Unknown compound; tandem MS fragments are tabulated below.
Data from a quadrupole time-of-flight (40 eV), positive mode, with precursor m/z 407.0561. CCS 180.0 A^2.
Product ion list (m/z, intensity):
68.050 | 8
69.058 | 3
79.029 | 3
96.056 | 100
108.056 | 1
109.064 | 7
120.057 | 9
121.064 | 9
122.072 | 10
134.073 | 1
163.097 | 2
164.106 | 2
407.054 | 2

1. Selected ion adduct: [M+H]+
2. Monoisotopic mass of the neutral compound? 406.0478
3. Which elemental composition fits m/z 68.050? C4H6N+
4. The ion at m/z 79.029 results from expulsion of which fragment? C11H12ClF3N2O2S
5. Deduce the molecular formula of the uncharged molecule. C15H14ClF3N4O2S
6. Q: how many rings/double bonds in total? 9
7. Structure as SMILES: c1cc(Cl)cc(C(F)(F)F)c1S(=O)(=O)N1CCN(c2ncccn2)CC1
